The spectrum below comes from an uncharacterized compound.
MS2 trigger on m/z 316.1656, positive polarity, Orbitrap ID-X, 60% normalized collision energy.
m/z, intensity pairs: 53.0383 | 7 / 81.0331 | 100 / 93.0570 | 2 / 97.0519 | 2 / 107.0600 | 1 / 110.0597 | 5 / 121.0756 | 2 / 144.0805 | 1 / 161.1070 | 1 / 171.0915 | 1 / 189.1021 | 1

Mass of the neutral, [M+H]+ basis: 316.1656 - 1.0073 = 315.1583 Da
Exam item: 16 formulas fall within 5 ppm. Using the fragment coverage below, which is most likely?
C17H21N3O3 +0.1 ppm, 100%
C10H21N9OS -2.1 ppm, 98%
C11H22N7O2P +3.4 ppm, 99%
C10H18FN9O2 +5.0 ppm, 100%
Fragment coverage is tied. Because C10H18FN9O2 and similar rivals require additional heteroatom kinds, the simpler C17H21N3O3 is chosen (+0.1 ppm; RDBE 9).
MS2 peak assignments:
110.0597 C6H8NO+, loss of C11H14N2O2
81.0331 C5H5O+, loss of C12H17N3O2
53.0383 C4H5+, loss of C13H17N3O3
ID: O=C(NC1CCOCC1)N(Cc1ccccn1)Cc1ccco1  FORMULA: C17H21N3O3
